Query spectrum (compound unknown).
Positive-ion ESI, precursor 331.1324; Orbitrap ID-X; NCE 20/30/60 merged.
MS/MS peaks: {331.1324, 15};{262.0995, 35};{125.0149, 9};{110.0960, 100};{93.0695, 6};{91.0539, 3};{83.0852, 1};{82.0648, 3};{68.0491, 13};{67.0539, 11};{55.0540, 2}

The [M+H]+ assignment implies a neutral mass of 331.1324 - 1.0073 = 330.1251 Da.
Note: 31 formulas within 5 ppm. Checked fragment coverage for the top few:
C12H16F2N6O3 -0.2 ppm, 100%
C17H19ClN4O +1.2 ppm, 100%
C16H19N4O2P +1.7 ppm, 100%
C13H20FN4O3P -1.8 ppm, 100%
C15H15FN6O2 +3.2 ppm, 100%
C17H19ClN4O and C12H16F2N6O3 tie on the fragments. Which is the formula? C17H19ClN4O (+1.2 ppm, RDBE 10).
Candidate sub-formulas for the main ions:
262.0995 C15H17ClNO+, loss of C2H3N3
125.0149 C7H6Cl+, loss of C10H14N4O; chlorobenzyl
110.0960 C7H12N+, loss of C10H8ClN3O
93.0695 C7H9+, loss of C10H11ClN4O
91.0539 C7H7+, loss of C10H13ClN4O; benzyl/tropylium
68.0491 C4H6N+, loss of C13H14ClN3O
67.0539 C5H7+, loss of C12H13ClN4O
Verdict: O=C(Cc1ccc(Cl)cc1)N1C2CCC1CC(n1ccnn1)C2 (formula C17H19ClN4O).
